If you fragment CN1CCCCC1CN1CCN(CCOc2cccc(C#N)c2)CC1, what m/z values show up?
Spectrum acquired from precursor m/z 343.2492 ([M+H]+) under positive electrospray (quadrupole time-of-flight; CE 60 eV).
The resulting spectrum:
m/z (Th) | RelativeIntensity [%]
---: | ---:
112.112 | 100
110.097 | 2
98.096 | 4
84.081 | 12
82.066 | 3
81.070 | 5
79.054 | 4
70.065 | 12
CCS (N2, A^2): 179.7
